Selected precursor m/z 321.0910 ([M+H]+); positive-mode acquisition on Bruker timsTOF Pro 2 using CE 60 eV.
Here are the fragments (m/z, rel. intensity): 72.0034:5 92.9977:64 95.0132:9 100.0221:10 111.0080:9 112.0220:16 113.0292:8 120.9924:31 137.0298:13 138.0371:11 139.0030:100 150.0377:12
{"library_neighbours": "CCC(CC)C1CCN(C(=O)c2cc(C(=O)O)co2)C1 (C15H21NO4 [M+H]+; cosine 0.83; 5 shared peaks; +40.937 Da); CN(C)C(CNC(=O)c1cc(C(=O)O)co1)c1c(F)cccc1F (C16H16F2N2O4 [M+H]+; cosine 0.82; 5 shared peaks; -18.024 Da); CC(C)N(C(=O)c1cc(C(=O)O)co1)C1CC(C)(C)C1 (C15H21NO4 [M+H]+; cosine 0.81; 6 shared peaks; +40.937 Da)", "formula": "C15H16N2O4S", "fragments": "139.0030 C6H3O4+, 137.0298 C7H7NS+, 120.9924 C6HO3+, 112.0220 C5H6NS+, 92.9977 C5HO2+", "smiles": "Cc1csc(C2CCCCN2C(=O)c2cc(C(=O)O)co2)n1"}
